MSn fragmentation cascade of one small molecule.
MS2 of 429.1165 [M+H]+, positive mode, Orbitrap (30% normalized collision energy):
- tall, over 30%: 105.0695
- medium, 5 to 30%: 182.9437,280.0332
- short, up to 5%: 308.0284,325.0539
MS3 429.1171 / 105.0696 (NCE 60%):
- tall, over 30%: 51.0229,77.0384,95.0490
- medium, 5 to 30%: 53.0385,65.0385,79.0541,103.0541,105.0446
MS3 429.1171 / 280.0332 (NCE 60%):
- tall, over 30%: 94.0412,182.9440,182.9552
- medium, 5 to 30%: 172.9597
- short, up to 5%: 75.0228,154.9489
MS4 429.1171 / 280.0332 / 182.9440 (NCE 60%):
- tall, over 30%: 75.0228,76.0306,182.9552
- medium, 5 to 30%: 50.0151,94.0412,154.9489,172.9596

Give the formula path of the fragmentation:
C22H26BrN2O2+, minus C14H17BrN2O2 gives C8H9+
C22H26BrN2O2+, minus C9H11NO gives C13H15BrNO+, minus C6H11N gives C7H4BrO+
So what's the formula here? C22H25BrN2O2
SMILES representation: Cc1ccccc1CNC(=O)C1(C)CCCN(C(=O)c2ccccc2Br)C1
